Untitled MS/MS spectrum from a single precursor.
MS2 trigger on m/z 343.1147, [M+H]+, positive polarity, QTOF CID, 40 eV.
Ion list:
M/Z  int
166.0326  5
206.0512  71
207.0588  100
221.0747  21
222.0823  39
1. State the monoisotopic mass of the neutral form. 342.1072
2. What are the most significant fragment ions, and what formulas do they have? 222.0823 C11H14N2OS+; 207.0588 C10H11N2OS+; 206.0512 C10H10N2OS+
3. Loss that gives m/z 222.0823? C4H9O2S
4. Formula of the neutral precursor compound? C15H22N2O3S2
5. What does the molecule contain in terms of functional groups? sulfone; thiophene; pyrimidine
6. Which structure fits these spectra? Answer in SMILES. CCCCS(=O)(=O)Cc1nc2sc(C(C)(C)C)cc2c(=O)[nH]1
